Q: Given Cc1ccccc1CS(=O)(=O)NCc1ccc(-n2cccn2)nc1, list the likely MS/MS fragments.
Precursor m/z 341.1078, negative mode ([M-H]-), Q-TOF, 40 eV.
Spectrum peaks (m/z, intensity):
63.9633 82 O2S-
64.9709 13 HO2S-
67.0306 6 C3H3N2-
117.0444 3
117.0480 3
144.0564 100 C8H6N3-
219.0351 5 C9H7N4OS-
237.0444 7 C9H9N4O2S-
Collision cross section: 183.2
